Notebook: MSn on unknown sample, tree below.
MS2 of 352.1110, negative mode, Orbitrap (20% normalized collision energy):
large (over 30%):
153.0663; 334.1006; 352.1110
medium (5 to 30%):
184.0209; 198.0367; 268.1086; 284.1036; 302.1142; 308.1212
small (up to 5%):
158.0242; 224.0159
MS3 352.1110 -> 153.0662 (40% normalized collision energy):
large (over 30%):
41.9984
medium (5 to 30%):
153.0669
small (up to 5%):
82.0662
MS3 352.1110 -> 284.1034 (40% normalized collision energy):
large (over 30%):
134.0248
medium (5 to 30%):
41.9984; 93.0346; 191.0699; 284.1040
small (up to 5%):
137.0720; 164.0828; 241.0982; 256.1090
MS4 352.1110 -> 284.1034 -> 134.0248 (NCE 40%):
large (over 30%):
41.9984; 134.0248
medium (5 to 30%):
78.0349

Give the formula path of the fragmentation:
C16H16F2N3O4- -(C9H7F2NO2)-> C7H9N2O2-
C16H16F2N3O4- -(CH2F2O)-> C15H14N3O3- -(C8H10N2O)-> C7H4NO2-
{"adduct": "[M-H]-", "formula": "C16H17F2N3O4", "smiles": "N(C(=O)CN1C(=O)C(F)(F)Oc2ccccc21)C1(C(N)=O)CCCC1"}
